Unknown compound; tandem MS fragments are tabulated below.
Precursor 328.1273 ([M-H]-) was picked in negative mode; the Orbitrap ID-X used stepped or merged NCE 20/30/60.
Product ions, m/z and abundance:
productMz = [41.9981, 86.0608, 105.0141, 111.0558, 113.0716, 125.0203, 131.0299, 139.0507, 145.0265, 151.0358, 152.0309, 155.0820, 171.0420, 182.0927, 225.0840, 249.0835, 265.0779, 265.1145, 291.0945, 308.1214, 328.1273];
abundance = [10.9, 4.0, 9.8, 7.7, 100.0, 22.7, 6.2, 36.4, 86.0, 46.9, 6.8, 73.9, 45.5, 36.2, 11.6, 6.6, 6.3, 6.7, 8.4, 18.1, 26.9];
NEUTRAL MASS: 329.1351
PRECURSOR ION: C15H17F3N3O2-
FRAGMENTS: 171.0420 C9H6F3-, 155.0820 C7H11N2O2-, 151.0358 C9H5F2-, 145.0265 C7H4F3-, 113.0716 C5H9N2O-
DIAGNOSTIC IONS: 41.9981 = cyanate
FORMULA: C15H18F3N3O2
RDBE: 7
GROUPS: amide, primary amine, benzene ring, aryl fluoride
SMILES: NC(CC(=O)NCC(=O)NC1CC1)Cc1cc(F)c(F)cc1F
